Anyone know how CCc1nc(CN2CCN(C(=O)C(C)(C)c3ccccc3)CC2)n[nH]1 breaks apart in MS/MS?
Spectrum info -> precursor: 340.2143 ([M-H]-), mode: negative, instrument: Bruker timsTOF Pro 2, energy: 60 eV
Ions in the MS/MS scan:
strong (>30%): 109.0650
medium (5-30%): 94.0411 95.0493 121.0542 122.0717 149.0843
